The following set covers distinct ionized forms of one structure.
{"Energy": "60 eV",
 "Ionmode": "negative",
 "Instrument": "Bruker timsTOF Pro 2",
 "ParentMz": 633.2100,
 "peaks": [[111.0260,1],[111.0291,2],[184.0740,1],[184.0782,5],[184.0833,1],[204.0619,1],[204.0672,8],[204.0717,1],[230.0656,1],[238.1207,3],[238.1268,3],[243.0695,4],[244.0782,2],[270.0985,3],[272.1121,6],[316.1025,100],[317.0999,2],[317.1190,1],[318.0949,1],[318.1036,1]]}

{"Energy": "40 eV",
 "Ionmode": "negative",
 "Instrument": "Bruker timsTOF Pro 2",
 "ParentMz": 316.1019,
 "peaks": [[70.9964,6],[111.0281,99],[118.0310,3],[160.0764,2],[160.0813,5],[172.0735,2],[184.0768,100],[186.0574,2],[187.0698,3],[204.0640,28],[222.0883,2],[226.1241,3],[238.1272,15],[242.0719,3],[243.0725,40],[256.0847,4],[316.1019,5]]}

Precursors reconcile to 317.1086 from 633.2100 as [2M-H]-, 317.1092 from 316.1019 as [M-H]-.
{"formula": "C17H19NO3S", "fragments": "from the [M-H]- precursor, 243.0725 C14H13NOS-; 111.0281 C6H7S-", "smiles": "Cc1scc(C(=O)Nc2ccc(CC(C)C(=O)O)cc2)c1C"}
